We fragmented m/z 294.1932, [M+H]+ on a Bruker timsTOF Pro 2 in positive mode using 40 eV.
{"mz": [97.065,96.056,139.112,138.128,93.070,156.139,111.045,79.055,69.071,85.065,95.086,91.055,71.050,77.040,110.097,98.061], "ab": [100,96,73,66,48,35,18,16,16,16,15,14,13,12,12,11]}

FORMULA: C14H23N5O2
SMILES: Cn1ncc(CNC(=O)N2CC(C)(C)C2C2CCCO2)n1
